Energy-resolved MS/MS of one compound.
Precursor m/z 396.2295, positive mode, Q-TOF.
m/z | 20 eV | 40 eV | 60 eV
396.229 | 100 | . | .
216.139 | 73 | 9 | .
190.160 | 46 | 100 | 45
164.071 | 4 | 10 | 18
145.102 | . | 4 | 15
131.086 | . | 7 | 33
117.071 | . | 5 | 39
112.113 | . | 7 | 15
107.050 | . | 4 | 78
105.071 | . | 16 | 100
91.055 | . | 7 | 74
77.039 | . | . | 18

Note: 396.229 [C23H30N3O3+] is the top peak at low CE, replaced by 105.071 [C8H9+] once the energy is high.
1. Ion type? [M+H]+
2. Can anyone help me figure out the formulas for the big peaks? 216.139 C14H18NO+, 190.160 C13H20N+, 164.071 C9H10NO2+, 145.102 C11H13+, 131.086 C10H11+, 117.071 C9H9+, 112.113 C7H14N+, 107.050 C7H7O+
3. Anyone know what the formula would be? C23H29N3O3
4. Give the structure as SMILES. CC1(c2ccccc2)CCCN(C(=O)NCc2cccc(OCC(N)=O)c2)CC1
